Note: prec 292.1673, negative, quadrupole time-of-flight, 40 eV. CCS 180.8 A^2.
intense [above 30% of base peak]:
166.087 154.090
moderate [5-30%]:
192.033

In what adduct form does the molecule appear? [M-H]-
Calc. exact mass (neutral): 293.1739
Composition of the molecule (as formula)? C15H23N3O3
For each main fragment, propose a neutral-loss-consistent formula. 166.087 C9H12NO2-
Elucidated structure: C(=O)(O)C12CCCC1CN(Cc1nc(CCCC)no1)C2
